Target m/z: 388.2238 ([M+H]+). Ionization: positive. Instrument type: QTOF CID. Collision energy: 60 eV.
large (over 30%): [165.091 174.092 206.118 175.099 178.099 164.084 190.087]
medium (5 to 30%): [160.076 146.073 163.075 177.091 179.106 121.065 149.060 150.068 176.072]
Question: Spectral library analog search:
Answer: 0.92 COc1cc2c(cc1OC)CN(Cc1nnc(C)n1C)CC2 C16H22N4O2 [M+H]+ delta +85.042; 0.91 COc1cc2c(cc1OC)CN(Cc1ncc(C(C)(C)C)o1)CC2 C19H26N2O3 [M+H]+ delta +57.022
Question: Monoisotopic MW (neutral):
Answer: 387.2158
Question: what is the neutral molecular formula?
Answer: C21H29N3O4
Question: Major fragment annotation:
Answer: 206.118 C12H16NO2+; 190.087 C11H12NO2+; 178.099 C9H12N3O+; 175.099 C11H13NO+; 174.092 C11H12NO+; 165.091 C10H13O2+; 164.084 C8H10N3O+; 160.076 C10H10NO+
Question: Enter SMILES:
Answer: C(=O)(NC1CN(C(=O)CN2CCc3cc(OC)c(OC)cc3C2)C1)C1CCC1
Question: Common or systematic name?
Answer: N-{1-[2-(6,7-dimethoxy-1,2,3,4-tetrahydroisoquinolin-2-yl)acetyl]azetidin-3-yl}cyclobutanecarboxamide
